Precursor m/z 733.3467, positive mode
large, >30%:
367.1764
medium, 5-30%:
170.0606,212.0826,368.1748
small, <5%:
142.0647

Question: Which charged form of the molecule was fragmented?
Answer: [2M+H]+
Question: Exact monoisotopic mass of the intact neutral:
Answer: 366.1692
Question: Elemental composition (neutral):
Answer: C20H22N4O3
Question: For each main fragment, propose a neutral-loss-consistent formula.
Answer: 367.1764 C20H23N4O3+; 170.0606 C11H8NO+; 142.0647 C10H8N+
Question: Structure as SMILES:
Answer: CC(C)c1nc(C2COCCN2C(=O)c2cc(C)nc3ccccc23)no1
Question: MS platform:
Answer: Bruker timsTOF Pro 2
Question: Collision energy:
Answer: stepped 20/40/60 eV
Question: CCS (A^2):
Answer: 282.2
